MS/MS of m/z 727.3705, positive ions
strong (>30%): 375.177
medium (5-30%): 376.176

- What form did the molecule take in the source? [2M+Na]+
- Proposed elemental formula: C20H24N4O2
- Instrument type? Bruker timsTOF Pro 2
- Which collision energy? 20 eV
